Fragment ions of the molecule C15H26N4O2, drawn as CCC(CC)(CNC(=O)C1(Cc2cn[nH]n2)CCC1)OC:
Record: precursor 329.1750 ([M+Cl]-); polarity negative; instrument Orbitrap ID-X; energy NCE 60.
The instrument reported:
{"masses": [293.1985, 265.1669, 261.1716, 233.1407, 223.1451, 180.1393, 179.0937, 162.0672, 152.1077, 140.1078, 120.0453, 108.0565, 107.0499, 98.0609, 96.0451, 81.0331, 80.0503, 66.0346, 41.9982, 41.0142], "heights": [41, 100, 16, 30, 10, 25, 10, 13, 15, 8, 46, 18, 20, 48, 8, 28, 10, 16, 19, 10]}
